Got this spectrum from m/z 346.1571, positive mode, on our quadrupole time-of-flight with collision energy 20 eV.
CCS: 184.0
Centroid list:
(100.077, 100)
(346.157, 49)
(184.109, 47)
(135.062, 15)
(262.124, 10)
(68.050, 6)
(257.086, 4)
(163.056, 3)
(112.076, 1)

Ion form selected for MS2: [M+H]+
List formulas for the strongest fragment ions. 262.124 C15H17FNO2+, 135.062 C9H8F+, 100.077 C5H10NO+, 68.050 C4H6N+
Which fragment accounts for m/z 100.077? C5H10NO+
From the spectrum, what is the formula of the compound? C18H20FN3O3
How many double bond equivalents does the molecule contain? 10
Any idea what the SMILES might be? COC1CC(c2nc(C)no2)N(C(=O)CC=Cc2cccc(F)c2)C1
